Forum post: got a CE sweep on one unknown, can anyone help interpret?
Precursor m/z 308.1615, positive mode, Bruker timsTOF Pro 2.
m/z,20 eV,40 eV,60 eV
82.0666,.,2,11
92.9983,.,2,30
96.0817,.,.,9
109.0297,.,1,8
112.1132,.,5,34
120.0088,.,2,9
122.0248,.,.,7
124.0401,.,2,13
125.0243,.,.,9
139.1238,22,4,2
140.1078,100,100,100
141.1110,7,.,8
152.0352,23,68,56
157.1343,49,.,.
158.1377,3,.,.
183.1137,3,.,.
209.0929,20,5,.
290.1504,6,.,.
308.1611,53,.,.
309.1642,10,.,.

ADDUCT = [M+H]+
FRAGMENTS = 209.0929 C10H13N2O3+; 157.1343 C8H17N2O+; 152.0352 C7H6NO3+; 140.1078 C8H14NO+; 139.1238 C8H15N2+; 124.0401 C6H6NO2+; 112.1132 C7H14N+; 92.9983 C5HO2+
FORMULA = C15H21N3O4
SMILES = COc1cc(=O)[nH]cc1C(=O)NCC(C)N1CCCCC1=O
